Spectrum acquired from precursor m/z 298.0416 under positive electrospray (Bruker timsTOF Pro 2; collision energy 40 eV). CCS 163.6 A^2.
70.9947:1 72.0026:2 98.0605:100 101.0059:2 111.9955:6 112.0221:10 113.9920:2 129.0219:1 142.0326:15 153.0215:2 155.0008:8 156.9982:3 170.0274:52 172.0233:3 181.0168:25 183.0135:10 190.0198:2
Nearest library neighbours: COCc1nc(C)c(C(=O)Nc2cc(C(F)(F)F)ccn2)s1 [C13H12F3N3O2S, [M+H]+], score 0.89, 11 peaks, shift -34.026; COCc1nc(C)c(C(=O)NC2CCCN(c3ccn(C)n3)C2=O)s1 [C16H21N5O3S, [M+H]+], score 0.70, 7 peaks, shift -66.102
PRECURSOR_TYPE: [M+H]+
Which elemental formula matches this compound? C12H12ClN3O2S
What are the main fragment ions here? 170.0274 C7H8NO2S+, 155.0008 C6H4ClN2O+, 142.0326 C6H8NOS+, 112.0221 C5H6NS+, 111.9955 C5H3ClN+
Compound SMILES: COCc1nc(C)c(C(=O)Nc2ncccc2Cl)s1
